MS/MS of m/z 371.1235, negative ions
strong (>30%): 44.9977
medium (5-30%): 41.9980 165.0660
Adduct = [M+HCOO]-
Formula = C18H18N2O4
Fragments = 41.9980 CNO-
Groups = methoxy, urea, benzene ring, furan
Smiles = COc1cccc(NC(=O)NCC(c2ccco2)c2ccco2)c1
Instrument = Orbitrap ID-X
Collision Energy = 15% (normalized)
